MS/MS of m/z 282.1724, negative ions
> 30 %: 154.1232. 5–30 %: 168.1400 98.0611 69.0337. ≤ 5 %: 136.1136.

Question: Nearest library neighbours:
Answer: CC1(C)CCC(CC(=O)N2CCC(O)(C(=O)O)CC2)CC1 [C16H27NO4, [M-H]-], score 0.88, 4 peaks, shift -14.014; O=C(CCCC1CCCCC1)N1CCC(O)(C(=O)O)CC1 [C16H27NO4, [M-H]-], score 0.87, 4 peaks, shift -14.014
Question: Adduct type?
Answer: [M-H]-
Question: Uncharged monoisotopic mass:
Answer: 283.1784
Question: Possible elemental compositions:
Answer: C12H26FNO5 (+0.6 ppm), C13H22FN5O (-4.1 ppm), C15H25NO4 (+4.7 ppm); 12 CHNOPSFCl formulas within 10 ppm
Question: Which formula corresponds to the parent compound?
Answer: C15H25NO4
Question: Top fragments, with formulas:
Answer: 154.1232 C9H16NO-, 98.0611 C5H8NO-, 69.0337 C4H5O-
Question: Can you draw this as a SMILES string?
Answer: O=C(CCCC1CCCC1)N1CCC(O)(C(=O)O)CC1
Question: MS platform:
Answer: Bruker timsTOF Pro 2
Question: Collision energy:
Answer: 60 eV
Question: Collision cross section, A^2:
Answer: 178.0
